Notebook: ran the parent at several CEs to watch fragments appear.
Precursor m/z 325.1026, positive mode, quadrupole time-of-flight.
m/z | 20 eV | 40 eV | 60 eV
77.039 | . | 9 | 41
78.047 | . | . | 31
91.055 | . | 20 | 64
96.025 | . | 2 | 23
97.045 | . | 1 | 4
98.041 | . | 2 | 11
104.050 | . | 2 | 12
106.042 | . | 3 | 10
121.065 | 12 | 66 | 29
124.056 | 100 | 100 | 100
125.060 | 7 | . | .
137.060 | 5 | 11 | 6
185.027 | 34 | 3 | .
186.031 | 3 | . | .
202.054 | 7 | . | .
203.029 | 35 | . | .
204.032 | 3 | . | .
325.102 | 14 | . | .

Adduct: [M+H]+
Formula: C15H17FN2O3S
Smiles: COc1ccc(S(=O)(=O)NC(C)c2ncccc2F)c(C)c1
